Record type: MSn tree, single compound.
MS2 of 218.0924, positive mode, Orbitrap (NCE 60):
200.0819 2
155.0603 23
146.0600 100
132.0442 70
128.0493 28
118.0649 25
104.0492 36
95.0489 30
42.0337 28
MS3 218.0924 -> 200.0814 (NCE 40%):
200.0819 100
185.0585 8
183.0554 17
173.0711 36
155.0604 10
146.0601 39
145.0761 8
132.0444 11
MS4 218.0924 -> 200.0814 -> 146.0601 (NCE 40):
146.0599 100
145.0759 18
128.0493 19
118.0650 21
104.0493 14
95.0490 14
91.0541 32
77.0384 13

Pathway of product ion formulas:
C11H12N3O2+ -(H2O)-> C11H10N3O+ -(C2H2N2)-> C9H8NO+
Adduct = [M+H]+
Formula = C11H11N3O2
Smiles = Cn1cc(Nc2ccccc2)c(C(=O)O)n1
